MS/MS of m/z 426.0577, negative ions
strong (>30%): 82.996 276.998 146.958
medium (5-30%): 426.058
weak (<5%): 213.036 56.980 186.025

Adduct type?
[M-H]-
Best-fit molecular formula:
C20H17N3O4S2
What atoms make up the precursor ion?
C20H16N3O4S2-
Determine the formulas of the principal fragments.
146.958 C4H3O2S2-; 82.996 C4H3S-
Any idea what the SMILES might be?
CCOc1ccc(-c2nc(-c3ccc(NS(=O)(=O)c4cccs4)cc3)no2)cc1
Which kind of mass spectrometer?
Orbitrap ID-X, MSn scans merged into one pseudo-MS2
Collision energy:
NCE 20/40/45/60 merged
